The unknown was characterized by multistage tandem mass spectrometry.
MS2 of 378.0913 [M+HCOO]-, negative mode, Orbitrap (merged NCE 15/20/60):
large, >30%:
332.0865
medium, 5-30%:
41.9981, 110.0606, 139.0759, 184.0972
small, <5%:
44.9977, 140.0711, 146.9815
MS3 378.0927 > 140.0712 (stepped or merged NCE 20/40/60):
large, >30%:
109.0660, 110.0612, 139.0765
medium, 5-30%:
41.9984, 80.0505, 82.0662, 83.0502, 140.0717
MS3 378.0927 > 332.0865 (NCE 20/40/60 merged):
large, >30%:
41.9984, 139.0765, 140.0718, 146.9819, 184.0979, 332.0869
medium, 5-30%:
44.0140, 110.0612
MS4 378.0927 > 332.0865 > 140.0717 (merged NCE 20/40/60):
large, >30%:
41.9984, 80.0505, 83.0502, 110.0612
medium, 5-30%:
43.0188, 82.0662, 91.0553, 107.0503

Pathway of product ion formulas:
C16H19ClF2NO5- -(C9H9ClF2O3)-> C7H10NO2-
C16H19ClF2NO5- -(CH2O2)-> C15H17ClF2NO3- -(C8H7ClF2O)-> C7H10NO2-
{"formula": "C15H18ClF2NO3", "smiles": "O=C(NC(CCO)C1CCOCC1)c1cc(F)c(F)cc1Cl"}
